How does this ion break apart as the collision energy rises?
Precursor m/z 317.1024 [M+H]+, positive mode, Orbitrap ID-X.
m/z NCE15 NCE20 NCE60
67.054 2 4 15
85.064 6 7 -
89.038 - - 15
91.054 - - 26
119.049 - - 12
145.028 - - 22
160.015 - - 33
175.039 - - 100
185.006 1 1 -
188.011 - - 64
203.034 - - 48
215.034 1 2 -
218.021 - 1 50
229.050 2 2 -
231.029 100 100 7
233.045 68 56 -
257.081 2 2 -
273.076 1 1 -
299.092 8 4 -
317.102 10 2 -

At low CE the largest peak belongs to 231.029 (C12H7O5+); by high CE, 175.039 (C10H7O3+) is largest.
fragments	233.045 C12H9O5+; 231.029 C12H7O5+; 218.021 C11H6O5+; 203.034 C11H7O4+; 188.011 C10H4O4+; 175.039 C10H7O3+; 67.054 C5H7+
formula	C17H16O6
class	Coumarins and derivatives / Furanocoumarins
np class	Shikimates and Phenylpropanoids; Coumarins
smiles	C=C(C)C(O)COc1c2ccoc2c(OC)c2oc(=O)ccc12
name	Apaensin
